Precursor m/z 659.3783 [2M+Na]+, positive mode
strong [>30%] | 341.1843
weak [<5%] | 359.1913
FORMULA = C18H26N2O3
FRAGMENTS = 341.1843 C18H26N2NaO3+
INSTRUMENT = Bruker timsTOF Pro 2
COLLISION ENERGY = 60 eV
CCS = 247.8
